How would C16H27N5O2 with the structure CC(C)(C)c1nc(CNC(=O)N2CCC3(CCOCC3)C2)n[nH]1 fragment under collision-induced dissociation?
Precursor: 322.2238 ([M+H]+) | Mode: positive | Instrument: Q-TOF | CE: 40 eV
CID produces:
138.1029 100
181.1086 65
142.1230 38
138.0917 30
168.1023 12
139.1006 10
79.0548 7
150.0919 6
95.0859 6
81.0703 6
107.0859 6
84.0813 4
91.0549 4
93.0703 3
105.0704 3
96.0821 3
